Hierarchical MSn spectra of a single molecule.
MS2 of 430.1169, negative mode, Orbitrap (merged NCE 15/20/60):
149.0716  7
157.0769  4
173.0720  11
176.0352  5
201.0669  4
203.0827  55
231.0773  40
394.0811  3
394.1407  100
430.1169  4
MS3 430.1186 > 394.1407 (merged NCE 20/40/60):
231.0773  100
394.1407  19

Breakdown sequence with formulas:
C21H21ClN3O5- -(ClH)-> C21H20N3O5-
{"adduct": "[M+Cl]-", "formula": "C21H21N3O5", "smiles": "O=C(Nc1cnc2c(c1)COCC2)C1CC(=O)N(c2ccc3c(c2)OCCO3)C1"}
